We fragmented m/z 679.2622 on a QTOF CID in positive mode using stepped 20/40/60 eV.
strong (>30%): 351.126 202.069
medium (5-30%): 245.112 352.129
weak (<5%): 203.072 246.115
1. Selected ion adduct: [2M+Na]+
2. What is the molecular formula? C17H20N4OS
